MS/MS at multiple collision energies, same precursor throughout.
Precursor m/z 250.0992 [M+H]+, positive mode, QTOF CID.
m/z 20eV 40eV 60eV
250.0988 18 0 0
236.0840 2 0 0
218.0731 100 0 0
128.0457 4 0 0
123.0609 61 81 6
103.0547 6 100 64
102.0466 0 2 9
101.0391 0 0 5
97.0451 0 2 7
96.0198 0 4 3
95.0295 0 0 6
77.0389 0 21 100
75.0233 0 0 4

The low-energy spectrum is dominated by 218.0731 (C11H9FN3O+), the high-energy spectrum by 77.0389 (C6H5+).
Q: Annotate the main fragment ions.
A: 218.0731 C11H9FN3O+; 123.0609 C8H8F+; 103.0547 C8H7+; 77.0389 C6H5+
Q: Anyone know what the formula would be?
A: C12H12FN3O2
Q: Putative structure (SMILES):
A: COC(=O)c1ncn(CCc2ccccc2F)n1
